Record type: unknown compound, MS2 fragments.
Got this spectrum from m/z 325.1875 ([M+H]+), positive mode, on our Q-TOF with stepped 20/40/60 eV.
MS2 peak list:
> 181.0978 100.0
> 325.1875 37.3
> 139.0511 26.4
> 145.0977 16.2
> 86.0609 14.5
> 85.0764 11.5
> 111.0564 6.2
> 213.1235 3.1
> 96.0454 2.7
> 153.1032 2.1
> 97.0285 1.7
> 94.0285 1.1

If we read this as [M+H]+, the neutral should be 325.1875 - 1.0073 = 324.1802 Da.
27 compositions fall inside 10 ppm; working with C15H24N4O4 (+1.4 ppm; RDBE 6).
Main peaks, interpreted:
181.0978 C9H13N2O2+, loss of C6H12N2O2
145.0977 C6H13N2O2+, loss of C9H12N2O2
139.0511 C6H7N2O2+, loss of C9H18N2O2
86.0609 C4H8NO+, loss of C11H17N3O3
85.0764 C4H9N2+, loss of C11H16N2O4
The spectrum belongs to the C15H24N4O4 compound CCCc1noc(CCCC(=O)N2CCOC(C(=O)NC)C2)n1.
